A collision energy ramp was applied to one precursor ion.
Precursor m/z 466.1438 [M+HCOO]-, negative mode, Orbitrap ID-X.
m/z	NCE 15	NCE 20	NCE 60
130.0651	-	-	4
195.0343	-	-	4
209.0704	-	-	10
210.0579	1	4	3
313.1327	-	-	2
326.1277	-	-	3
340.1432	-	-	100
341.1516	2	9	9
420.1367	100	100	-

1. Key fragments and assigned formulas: 420.1367 C23H22N3O3S-
2. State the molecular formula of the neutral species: C23H23N3O3S
3. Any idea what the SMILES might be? CS(=O)(=O)N1CCCc2cc(C(=O)Nc3ccc(Cc4ccncc4)cc3)ccc21
